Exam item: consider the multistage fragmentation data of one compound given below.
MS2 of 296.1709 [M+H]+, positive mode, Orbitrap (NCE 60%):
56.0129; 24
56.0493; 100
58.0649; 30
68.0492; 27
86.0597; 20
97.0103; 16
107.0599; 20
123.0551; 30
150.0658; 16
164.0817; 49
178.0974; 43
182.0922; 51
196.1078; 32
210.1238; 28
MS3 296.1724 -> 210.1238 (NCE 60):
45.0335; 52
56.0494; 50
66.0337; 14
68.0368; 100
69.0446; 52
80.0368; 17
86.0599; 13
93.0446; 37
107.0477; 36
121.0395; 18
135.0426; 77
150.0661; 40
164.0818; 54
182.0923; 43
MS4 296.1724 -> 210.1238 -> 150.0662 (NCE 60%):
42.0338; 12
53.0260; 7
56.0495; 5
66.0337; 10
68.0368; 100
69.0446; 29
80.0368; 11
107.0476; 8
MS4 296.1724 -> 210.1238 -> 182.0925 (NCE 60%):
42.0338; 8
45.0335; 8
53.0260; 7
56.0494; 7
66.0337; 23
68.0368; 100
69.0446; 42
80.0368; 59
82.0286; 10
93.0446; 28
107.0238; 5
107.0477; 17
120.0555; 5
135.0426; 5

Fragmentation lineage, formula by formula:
C13H22N5O3+ -(C3H6N2O)-> C10H16N3O2+ -(C3H8O)-> C7H8N3O+
C13H22N5O3+ -(C3H6N2O)-> C10H16N3O2+ -(C2H4)-> C8H12N3O2+
{"formula": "C13H21N5O3", "smiles": "O=C(N)N1CCCN(c2cc(OC)nc(COC)n2)CC1"}
